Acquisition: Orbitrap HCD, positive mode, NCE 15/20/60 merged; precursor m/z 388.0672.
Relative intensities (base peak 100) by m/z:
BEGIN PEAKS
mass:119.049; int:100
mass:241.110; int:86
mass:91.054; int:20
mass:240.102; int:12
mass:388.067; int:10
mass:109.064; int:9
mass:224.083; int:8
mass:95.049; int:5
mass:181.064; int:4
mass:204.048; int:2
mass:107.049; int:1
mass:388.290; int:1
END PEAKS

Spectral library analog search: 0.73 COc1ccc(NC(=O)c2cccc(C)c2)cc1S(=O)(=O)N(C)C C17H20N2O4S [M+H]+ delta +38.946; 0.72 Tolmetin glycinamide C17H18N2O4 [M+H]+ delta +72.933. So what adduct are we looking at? [M+H]+. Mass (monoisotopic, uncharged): 387.0599. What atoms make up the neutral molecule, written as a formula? C19H17NO4S2. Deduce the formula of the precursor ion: C19H18NO4S2+. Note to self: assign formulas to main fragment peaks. 241.110 C15H15NO2+, 119.049 C8H7O+, 91.054 C7H7+. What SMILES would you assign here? COc1ccc(N(C(=O)c2ccccc2C)S(=O)(=O)c2cccs2)cc1.
